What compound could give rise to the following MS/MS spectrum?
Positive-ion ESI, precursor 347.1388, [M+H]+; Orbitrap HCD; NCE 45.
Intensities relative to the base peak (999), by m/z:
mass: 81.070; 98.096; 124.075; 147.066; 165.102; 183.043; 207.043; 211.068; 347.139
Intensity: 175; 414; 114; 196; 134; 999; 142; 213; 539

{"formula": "C16H19ClN6O", "smiles": "C1(C)CCN(C(=O)CC#N)CC1N(C)c1nc(Cl)nc2[nH]ccc12"}
